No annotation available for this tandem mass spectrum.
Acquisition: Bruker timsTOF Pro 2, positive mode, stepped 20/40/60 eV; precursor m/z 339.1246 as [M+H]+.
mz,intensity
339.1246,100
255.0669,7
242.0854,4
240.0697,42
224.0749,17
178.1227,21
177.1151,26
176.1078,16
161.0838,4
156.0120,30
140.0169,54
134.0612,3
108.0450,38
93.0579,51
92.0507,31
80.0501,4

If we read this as [M+H]+, the neutral should be 339.1246 - 1.0073 = 338.1173 Da.
How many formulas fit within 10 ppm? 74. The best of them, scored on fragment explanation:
C10H19FN6O4S +0.2 ppm, 100%
C11H12F2N10O +2.8 ppm, 100%
C13H18N6O3S +3.6 ppm, 100%
Product-ion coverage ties C13H18N6O3S with C11H12F2N10O; formula assigned as C13H18N6O3S (+3.6 ppm, RDBE 8).
Breaking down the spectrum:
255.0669 C8H11N6O2S+, loss of C5H8O
240.0697 C11H14NO3S+, loss of C2H5N5
224.0749 C11H14NO2S+, loss of C2H5N5O
178.1227 C11H16NO+, loss of C2H3N5O2S
176.1078 C11H14NO+, loss of C2H5N5O2S
156.0120 C6H6NO2S+, loss of C7H13N5O
140.0169 C6H6NOS+, loss of C7H13N5O2
93.0579 C6H7N+, loss of C7H12N5O3S
92.0507 C6H6N+, loss of C7H13N5O3S
Putative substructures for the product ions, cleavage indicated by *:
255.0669 *Nc1ccc(S(=O)(=O)Nc2nnn(C)n2)cc1
240.0697 *S(=O)(=O)c1ccc(NC(=O)CC(C)C)cc1
178.1227 *c1ccc(NC(=O)CC(C)C)cc1
176.1078 *c1ccc(NC(=O)CC(C)C)cc1
Compound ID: 3-methyl-N-{4-[(2-methyl-2H-1,2,3,4-tetrazol-5-yl)sulfamoyl]phenyl}butanamide; molecular formula C13H18N6O3S; SMILES CC(C)CC(=O)Nc1ccc(S(=O)(=O)Nc2nnn(C)n2)cc1
